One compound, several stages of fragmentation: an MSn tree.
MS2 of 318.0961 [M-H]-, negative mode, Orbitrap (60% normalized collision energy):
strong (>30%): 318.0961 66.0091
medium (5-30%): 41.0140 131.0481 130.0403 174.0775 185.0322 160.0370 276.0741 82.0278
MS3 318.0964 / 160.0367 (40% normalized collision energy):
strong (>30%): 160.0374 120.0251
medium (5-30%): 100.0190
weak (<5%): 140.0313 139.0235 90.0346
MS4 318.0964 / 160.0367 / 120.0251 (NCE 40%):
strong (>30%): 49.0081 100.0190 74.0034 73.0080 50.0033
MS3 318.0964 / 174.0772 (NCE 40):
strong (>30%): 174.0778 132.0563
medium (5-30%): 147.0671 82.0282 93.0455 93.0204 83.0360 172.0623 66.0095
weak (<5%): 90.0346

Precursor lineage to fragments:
C15H11F3N5-, minus C8H6N4 gives C7H5F3N-, minus F2H2 gives C7H3FN-
C15H11F3N5-, minus C7H3F3 gives C8H8N5-
Question: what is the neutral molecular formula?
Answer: C15H12F3N5
Question: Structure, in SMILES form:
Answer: c12c(nc3ncnn3c1Nc1cccc(C(F)(F)F)c1)CCC2
